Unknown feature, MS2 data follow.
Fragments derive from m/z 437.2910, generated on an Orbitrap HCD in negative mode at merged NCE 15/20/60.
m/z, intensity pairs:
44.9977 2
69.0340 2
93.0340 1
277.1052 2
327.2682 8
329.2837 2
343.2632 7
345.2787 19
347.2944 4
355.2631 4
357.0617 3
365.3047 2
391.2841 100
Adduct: [M+HCOO]-
Neutral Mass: 392.2927
Formula: C24H40O4
Smiles: C12CC(O)C3(C)C(C(C)CCC(=O)O)CCC3C1CCC1CC(O)CCC12C
Name: Deoxycholic acid
